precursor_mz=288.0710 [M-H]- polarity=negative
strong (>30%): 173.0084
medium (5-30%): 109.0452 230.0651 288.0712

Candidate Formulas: C9H21Cl2N3OS (+0.1 ppm), C12H16FNO4S (-0.5 ppm), C13H9F2N5O (+2.6 ppm), C9H17F2NO5S (-4.4 ppm), C8H15F3N3O3P (-7.0 ppm); 37 CHNOPSFCl formulas within 10 ppm
Formula: C12H16FNO4S
Fragments: 230.0651 C10H13FNO2S-; 173.0084 C7H6FO2S-; 109.0452 C7H6F-
Smiles: c1(C)cc(F)ccc1S(=O)(=O)N(CCC)CC(=O)O
Instrument: Bruker timsTOF Pro 2
Collision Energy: 20 eV
Ccs: 172.8
